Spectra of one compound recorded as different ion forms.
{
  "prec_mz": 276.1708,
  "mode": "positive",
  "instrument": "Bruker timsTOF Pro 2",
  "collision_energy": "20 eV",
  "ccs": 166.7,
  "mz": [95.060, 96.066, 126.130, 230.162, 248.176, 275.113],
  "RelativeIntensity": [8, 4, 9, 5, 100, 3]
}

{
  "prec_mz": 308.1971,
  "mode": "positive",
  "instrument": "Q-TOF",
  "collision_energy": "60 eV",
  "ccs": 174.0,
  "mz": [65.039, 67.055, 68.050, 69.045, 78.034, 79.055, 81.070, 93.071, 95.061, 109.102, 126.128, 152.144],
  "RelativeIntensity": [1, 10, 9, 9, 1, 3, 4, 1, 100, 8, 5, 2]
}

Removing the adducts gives 307.1897 from 276.1708 as [M+H-CH3OH]+, 307.1898 from 308.1971 as [M+H]+.
Formula	C16H25N3O3
Fragments	from the [M+H]+ precursor, 109.102 C8H13+, 95.061 C5H7N2+, 69.045 C3H5N2+, 68.050 C4H6N+, 67.055 C5H7+
Smiles	CCC1CCC(NC(=O)C(C)n2cccn2)(C(=O)OC)CC1
